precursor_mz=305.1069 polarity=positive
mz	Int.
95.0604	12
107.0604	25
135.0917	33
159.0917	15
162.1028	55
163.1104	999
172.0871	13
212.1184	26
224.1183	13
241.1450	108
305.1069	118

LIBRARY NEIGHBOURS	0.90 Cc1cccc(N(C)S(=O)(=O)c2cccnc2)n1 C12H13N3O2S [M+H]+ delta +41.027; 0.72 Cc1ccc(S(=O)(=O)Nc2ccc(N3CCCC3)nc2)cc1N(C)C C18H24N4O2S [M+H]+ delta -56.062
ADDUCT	[M+H]+
FORMULA	C14H16N4O2S
GROUPS	sulfonamide; pyridine; pyrazole
SMILES	Cn1cc(C2=CCCN(S(=O)(=O)c3ccccn3)C2)cn1
INSTRUMENT	Orbitrap ID-X
COLLISION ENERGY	NCE 20%
